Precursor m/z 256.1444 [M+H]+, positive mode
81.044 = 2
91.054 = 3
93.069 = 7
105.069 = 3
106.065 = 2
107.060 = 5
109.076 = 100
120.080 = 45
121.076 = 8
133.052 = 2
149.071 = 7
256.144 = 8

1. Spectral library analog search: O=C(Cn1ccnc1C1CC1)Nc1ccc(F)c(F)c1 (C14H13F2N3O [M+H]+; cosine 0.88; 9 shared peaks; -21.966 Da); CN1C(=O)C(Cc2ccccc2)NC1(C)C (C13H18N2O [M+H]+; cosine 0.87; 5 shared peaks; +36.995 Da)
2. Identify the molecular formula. C15H17N3O
3. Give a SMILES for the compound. C(=O)(Cn1ccnc1C1CC1)Nc1ccccc1C
4. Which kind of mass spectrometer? Orbitrap ID-X
5. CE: NCE 45%
